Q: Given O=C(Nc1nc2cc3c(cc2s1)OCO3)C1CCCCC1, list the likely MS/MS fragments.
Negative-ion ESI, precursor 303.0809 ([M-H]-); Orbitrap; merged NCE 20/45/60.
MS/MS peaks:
peak_mz,intensity
138.001,16
164.004,7
165.012,50
190.991,15
193.007,22
274.077,10
275.085,12
303.080,100
